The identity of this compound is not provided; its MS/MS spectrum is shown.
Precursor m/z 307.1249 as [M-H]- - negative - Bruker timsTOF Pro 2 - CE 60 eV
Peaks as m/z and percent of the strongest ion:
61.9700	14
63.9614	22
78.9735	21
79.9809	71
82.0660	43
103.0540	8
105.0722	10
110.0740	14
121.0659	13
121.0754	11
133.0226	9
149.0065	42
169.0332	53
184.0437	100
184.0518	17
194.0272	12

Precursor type [M-H]-; M(neutral) = 307.1249 + 1.0073 = 308.1322 Da.
My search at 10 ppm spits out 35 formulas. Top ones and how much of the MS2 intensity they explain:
C12H25N2O3PS -0.6 ppm, 76%
C11H21FN4O3S +1.1 ppm, 76%
C13H25ClN2O2S -1.1 ppm, 76%
C14H20N4O2S +4.8 ppm, 88%
C11H24N4O2S2 -6.1 ppm, 76%
Selected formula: C14H20N4O2S (error +4.8 ppm, RDBE 7).
Breaking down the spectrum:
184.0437 C8H10NO2S-, loss of C6H9N3
169.0332 C8H9O2S-, loss of C6H10N4
149.0065 C8H5OS-, loss of C6H14N4O
79.9809 H2NO2S-, loss of C14H17N3
63.9614 O2S-, loss of C14H19N4
Fragments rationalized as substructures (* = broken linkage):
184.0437 *NS(=O)(=O)c1ccccc1CC
169.0332 *S(=O)(=O)c1ccccc1CC
79.9809 *NS(*)(=O)=O
The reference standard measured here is 2-ethyl-N-[(1-ethyl-4-methyl-1H-1,2,3-triazol-5-yl)methyl]benzene-1-sulfonamide, C14H20N4O2S, CCc1ccccc1S(=O)(=O)NCc1c(C)nnn1CC.
